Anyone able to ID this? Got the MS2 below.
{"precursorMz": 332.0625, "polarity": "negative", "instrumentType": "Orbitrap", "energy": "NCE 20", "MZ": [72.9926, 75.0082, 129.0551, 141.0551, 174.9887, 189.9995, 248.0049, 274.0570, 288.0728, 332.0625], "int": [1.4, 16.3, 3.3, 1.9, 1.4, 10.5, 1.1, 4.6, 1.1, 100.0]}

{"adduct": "[M-H]-", "formula": "C13H19NO5S2", "smiles": "C1CC(OCC(=O)O)CCN1S(=O)(=O)c1cc(C)sc1C"}
